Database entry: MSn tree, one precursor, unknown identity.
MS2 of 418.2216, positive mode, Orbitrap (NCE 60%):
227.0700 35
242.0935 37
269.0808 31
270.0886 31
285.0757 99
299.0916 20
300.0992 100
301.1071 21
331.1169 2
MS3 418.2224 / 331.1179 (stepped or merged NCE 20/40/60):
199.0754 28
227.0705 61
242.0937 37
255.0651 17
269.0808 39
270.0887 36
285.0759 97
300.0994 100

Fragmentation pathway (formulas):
C23H32NO6+, minus C5H13N gives C18H19O6+
adduct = [M+NH4]+
formula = C23H28O6
smiles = c12c(cc3c(c1OC)OCO3)CC(C)C(C)Cc1cc(OC)c(OC)c(OC)c1-2
name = Schisandrin B
main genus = Schisandra
